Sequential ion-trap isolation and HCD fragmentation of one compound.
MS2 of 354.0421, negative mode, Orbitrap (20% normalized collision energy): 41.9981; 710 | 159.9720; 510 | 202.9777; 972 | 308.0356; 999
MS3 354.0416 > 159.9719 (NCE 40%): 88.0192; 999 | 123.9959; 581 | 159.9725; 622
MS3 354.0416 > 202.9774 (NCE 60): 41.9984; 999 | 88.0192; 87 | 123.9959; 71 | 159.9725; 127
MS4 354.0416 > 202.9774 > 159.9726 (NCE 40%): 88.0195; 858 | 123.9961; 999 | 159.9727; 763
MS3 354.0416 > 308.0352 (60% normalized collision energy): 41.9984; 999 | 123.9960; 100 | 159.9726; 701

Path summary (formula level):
C15H14Cl2N3O3- -(C9H10N2O3)-> C6H4Cl2N-
C15H14Cl2N3O3- -(C8H9NO2)-> C7H5Cl2N2O- -(CHNO)-> C6H4Cl2N-
C15H14Cl2N3O3- -(CH2O2)-> C14H12Cl2N3O-
So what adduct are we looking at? [M+HCOO]-. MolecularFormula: C14H13Cl2N3O. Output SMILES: O=C(NCCc1ccncc1)Nc1ccc(Cl)c(Cl)c1. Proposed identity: N-(3,4-dichlorophenyl)-N'-[2-(4-pyridinyl)ethyl]urea.
